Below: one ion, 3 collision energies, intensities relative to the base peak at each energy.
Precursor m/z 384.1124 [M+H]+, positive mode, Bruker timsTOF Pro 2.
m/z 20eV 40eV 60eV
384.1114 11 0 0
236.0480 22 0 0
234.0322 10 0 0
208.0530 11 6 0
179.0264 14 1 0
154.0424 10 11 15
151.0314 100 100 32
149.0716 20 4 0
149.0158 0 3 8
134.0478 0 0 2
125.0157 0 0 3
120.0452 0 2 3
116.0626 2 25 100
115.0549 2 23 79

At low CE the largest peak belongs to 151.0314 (C9H8Cl+); by high CE, 116.0626 (C9H8+) is largest.
1. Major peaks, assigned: 208.0530 C11H11ClNO+, 179.0264 C10H8ClO+, 154.0424 C8H9ClN+, 151.0314 C9H8Cl+, 149.0716 C8H9N2O+, 116.0626 C9H8+, 115.0549 C9H7+
2. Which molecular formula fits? C20H18ClN3O3
3. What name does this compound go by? 5-(3-chlorophenyl)-4-[3-(2-methoxyphenyl)-1,2,4-oxadiazol-5-yl]-1-methylpyrrolidin-2-one
4. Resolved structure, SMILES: COc1ccccc1-c1noc(C2CC(=O)N(C)C2c2cccc(Cl)c2)n1
